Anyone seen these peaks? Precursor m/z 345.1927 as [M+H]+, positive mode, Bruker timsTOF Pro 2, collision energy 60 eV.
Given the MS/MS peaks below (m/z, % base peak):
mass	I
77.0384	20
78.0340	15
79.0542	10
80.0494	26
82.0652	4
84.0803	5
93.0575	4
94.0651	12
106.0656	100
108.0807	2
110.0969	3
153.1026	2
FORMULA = C18H24N4O3
GROUPS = amide, methoxy, tertiary amine, pyridine, piperidine
NAME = 3-(methoxymethyl)-N-{1-[1-(pyridin-4-yl)ethyl]piperidin-4-yl}-1,2-oxazole-4-carboxamide
SMILES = COCc1nocc1C(=O)NC1CCN(C(C)c2ccncc2)CC1
